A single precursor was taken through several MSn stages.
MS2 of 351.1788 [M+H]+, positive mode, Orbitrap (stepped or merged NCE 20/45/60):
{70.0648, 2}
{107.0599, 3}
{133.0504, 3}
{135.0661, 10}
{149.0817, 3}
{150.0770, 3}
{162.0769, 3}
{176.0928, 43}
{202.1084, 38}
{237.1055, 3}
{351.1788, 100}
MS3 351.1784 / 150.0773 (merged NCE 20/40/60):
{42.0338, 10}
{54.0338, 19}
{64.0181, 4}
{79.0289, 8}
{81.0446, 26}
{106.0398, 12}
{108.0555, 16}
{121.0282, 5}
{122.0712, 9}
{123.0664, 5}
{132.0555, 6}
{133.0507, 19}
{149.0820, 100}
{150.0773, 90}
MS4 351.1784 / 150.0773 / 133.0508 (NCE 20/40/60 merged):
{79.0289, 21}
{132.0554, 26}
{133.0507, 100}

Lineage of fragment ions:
C16H19N10+, minus C10H11N5 gives C6H8N5+, minus H3N gives C6H5N4+
Molecular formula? C16H18N10. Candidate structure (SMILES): Cc1nnc2ccc(N3CCN(c4ncnc5c4ncn5C)CC3)nn12. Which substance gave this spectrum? 9-methyl-6-(4-{3-methyl-[1,2,4]triazolo[4,3-b]pyridazin-6-yl}piperazin-1-yl)-9H-purine.
